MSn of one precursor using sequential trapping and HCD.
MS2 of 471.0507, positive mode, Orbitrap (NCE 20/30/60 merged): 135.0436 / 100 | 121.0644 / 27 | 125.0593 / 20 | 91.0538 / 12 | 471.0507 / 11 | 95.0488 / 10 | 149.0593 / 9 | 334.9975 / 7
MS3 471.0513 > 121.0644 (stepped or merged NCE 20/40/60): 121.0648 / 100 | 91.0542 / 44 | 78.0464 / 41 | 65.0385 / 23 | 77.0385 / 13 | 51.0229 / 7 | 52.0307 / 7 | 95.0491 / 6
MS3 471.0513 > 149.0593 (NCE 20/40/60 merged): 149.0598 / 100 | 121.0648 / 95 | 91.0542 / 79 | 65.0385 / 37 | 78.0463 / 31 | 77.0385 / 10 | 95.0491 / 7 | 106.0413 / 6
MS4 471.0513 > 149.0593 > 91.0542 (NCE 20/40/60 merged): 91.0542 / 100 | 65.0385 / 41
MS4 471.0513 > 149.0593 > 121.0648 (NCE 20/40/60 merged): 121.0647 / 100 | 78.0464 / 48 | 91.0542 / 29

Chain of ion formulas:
C22H19N2O4S3+ -(C14H10N2O3S3)-> C8H9O+
C22H19N2O4S3+ -(C13H10N2O2S3)-> C9H9O2+ -(C2H2O2)-> C7H7+
C22H19N2O4S3+ -(C13H10N2O2S3)-> C9H9O2+ -(CO)-> C8H9O+
ADDUCT	[M+H]+
FORMULA	C22H18N2O4S3
SMILES	COc1cccc(C(=O)CSc2nsc(SCC(=O)c3cccc(OC)c3)c2C#N)c1
